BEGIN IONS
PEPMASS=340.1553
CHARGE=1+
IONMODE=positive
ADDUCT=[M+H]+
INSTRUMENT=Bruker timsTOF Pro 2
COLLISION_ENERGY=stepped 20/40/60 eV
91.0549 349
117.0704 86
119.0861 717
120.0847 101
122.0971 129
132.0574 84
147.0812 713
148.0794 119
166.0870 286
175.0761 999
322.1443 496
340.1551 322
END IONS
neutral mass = 339.1471
diagnostic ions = 91.0549 = benzyl/tropylium
formula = C20H21NO4
smiles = Cc1cc2c(cc1C)C(C(=O)Nc1cc(C(=O)O)c(C)cc1C)CO2
